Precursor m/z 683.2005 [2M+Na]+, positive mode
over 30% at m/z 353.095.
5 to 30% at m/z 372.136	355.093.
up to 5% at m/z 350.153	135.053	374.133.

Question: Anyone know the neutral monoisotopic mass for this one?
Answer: 330.1050
Question: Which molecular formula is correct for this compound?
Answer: C14H19FN2O4S
Question: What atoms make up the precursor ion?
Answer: C28H38F2N4NaO8S2+
Question: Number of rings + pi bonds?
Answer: 6
Question: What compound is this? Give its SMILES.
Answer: c1c(F)ccc(S(=O)(=O)N2CCCC2(COC)C(N)=O)c1C
Question: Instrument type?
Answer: Bruker timsTOF Pro 2
Question: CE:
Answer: stepped 20/40/60 eV
Question: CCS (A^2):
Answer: 252.8
